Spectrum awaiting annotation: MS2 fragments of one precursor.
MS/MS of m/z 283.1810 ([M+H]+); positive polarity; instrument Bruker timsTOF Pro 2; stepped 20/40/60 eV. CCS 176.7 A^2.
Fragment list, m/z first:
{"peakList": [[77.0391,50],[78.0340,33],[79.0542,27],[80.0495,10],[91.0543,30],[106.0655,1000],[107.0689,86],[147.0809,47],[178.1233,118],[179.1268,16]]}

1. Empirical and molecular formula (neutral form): C18H22N2O
2. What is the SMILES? CCCc1ccc(C(=O)N(C)CCc2ccncc2)cc1
3. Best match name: N-methyl-4-propyl-N-[2-(pyridin-4-yl)ethyl]benzamide
